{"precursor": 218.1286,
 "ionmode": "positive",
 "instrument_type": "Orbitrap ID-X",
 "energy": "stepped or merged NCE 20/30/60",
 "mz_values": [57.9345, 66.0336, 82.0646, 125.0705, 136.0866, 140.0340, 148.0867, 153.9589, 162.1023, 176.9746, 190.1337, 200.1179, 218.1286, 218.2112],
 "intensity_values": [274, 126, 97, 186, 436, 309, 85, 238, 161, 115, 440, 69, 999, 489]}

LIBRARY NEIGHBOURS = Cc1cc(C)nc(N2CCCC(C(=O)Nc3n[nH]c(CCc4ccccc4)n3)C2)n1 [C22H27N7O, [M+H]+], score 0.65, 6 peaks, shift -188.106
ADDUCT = [M+H-H2O]+
CANDIDATE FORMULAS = C12H17N3O2 (-0.8 ppm), C7H18ClN7 (+2.8 ppm)
FORMULA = C12H17N3O2
FRAGMENTS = 190.1337 C11H16N3+, 162.1023 C9H12N3+, 136.0866 C7H10N3+
NEUTRAL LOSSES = CO (carbon monoxide) to 190.1337
SMILES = Cc1cc(C)nc(N2CCC(C(=O)O)CC2)n1
